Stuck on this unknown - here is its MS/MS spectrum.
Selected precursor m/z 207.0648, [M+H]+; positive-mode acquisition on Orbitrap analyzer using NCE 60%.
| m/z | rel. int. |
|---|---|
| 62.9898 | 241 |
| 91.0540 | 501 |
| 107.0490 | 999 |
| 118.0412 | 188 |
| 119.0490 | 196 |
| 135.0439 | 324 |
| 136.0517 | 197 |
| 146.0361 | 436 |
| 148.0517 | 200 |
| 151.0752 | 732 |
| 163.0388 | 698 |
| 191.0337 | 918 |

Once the [M+H]+ adduct is accounted for, M = 207.0648 - 1.0073 = 206.0575 Da.
6 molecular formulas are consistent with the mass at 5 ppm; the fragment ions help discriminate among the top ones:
C9H12F2OS -0.8 ppm, 60%
C11H10O4 -1.9 ppm, 96%
C5H11N4O3P +3.1 ppm, 58%
The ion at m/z 146.0361 discriminates the candidates: C11H10O4 gives C9H6O2+, while C9H12F2OS offers no subformula.
Preferred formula C11H10O4 -- -1.9 ppm, RDBE 7, strongest fragment support.
Product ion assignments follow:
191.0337 C10H7O4+, loss of CH4
163.0388 C9H7O3+, loss of C2H4O
148.0517 C9H8O2+, loss of C2H3O2
146.0361 C9H6O2+, loss of C2H5O2
135.0439 C8H7O2+, loss of C3H4O2
119.0490 C8H7O+, loss of C3H4O3
118.0412 C8H6O+, loss of C3H5O3
Fragment-to-structure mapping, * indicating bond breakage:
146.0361 *c1cc2ccc(=O)oc2cc1*
Output: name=Scoparone; formula=C11H10O4; smiles=COc1cc2ccc(=O)oc2cc1OC
NP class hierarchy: Shikimates and Phenylpropanoids > Coumarins > Simple coumarins
